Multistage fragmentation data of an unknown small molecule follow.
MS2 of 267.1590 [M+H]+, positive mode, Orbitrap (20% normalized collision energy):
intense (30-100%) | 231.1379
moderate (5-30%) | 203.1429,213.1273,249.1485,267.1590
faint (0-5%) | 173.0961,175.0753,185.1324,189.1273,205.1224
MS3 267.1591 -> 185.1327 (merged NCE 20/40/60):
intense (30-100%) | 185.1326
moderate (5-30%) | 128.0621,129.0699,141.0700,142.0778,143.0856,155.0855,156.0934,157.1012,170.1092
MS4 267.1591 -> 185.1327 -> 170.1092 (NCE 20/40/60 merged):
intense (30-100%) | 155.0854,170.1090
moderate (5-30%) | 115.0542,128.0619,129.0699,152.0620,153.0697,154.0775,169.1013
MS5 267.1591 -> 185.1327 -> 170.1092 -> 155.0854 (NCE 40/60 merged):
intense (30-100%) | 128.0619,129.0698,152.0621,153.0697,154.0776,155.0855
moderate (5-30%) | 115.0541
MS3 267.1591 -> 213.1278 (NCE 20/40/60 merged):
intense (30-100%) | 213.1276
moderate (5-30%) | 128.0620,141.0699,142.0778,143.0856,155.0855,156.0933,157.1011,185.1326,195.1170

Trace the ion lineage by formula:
C15H23O4+ -(CH6O4)-> C14H17+ -(CH3)-> C13H14+ -(CH3)-> C12H11+
C15H23O4+ -(H6O3)-> C15H17O+
Give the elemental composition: C15H22O4. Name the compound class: Terpene lactones. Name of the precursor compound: Zedoalactone c. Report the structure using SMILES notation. CC1=C2CC3C(CCC3(C)O)C(C)(O)CC2OC1=O.
